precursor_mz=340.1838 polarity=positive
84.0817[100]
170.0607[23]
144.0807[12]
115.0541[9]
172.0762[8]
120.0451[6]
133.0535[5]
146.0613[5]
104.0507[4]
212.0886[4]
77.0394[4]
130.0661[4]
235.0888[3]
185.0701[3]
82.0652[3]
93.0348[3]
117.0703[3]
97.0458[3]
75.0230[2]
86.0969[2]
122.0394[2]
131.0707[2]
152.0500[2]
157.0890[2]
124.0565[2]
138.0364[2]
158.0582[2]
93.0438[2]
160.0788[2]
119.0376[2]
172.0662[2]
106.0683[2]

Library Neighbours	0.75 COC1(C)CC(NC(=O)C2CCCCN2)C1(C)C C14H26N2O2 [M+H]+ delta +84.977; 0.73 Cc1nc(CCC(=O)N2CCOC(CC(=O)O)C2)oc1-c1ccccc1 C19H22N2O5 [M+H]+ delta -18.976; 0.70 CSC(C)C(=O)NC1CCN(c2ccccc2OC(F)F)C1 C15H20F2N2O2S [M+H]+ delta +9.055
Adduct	[M+H]+
Candidate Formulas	C17H23F2N3O2 (+2.0 ppm), C15H28F2NO3P (-2.8 ppm), C11H25N5O7 (+3.3 ppm); 33 CHNOPSFCl formulas within 10 ppm
Formula	C17H23F2N3O2
Smiles	C1CC1N(C)CC(=O)NC1CCN(c2ccccc2OC(F)F)C1
Name	2-[cyclopropyl(methyl)amino]-N-{1-[2-(difluoromethoxy)phenyl]pyrrolidin-3-yl}acetamide
Instrument	Bruker timsTOF Pro 2
Collision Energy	60 eV
Ccs	176.0
